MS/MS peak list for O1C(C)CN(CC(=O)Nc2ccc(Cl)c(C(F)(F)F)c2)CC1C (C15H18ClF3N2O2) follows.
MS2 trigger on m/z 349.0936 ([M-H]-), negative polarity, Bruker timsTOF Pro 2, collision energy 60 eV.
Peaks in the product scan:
158.0231;35,193.9991;1000,199.0239;156,233.9930;271
